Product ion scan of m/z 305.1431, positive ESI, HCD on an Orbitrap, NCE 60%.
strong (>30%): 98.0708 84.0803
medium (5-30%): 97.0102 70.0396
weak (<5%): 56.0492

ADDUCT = [M+H]+
FORMULA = C15H20N4OS
SMILES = s1ccc(CC(=O)N2CCCCC2c2nncn2CC)c1
NAME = 1-[2-(4-ETHYL-4H-1,2,4-TRIAZOL-3-YL)PIPERIDIN-1-YL]-2-(THIOPHEN-3-YL)ETHAN-1-ONE
